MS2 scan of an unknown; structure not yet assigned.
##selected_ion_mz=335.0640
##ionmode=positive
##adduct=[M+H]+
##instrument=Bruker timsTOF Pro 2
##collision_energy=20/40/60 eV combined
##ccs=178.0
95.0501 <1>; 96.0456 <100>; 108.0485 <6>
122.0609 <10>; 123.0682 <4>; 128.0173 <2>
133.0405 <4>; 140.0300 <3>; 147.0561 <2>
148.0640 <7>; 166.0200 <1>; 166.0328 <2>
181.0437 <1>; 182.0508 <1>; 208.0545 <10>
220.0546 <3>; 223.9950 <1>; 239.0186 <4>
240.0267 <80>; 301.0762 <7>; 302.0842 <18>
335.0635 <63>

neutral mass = 334.0558
precursor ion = C14H15N4O2S2+
fragments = 240.0267 C9H10N3OS2+, 122.0609 C7H8NO+, 96.0456 C5H6NO+
formula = C14H14N4O2S2
rdbe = 10
groups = methoxy; aniline nitrogen; thioether; benzene ring
name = N-(4-methoxyphenyl)-5-{[(5-methyl-1,3-oxazol-2-yl)methyl]sulfanyl}-1,3,4-thiadiazol-2-amine
smiles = COc1ccc(Nc2nnc(SCc3ncc(C)o3)s2)cc1
